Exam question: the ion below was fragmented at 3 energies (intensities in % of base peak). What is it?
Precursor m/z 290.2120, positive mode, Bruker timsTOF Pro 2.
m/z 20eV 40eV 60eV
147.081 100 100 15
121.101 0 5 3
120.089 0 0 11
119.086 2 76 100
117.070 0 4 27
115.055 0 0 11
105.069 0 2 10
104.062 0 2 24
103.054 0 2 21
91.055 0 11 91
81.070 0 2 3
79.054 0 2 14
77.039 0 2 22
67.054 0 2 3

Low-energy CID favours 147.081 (C10H11O+), whereas high-energy CID favours 119.086 (C9H11+).
1. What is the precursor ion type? [M+H]+
2. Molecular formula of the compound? C18H27NO2
3. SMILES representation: Cc1cc(C)c(C(=O)NCCC2CCOC(C)C2)c(C)c1
4. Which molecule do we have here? 2,4,6-trimethyl-N-[2-(2-methyloxan-4-yl)ethyl]benzamide
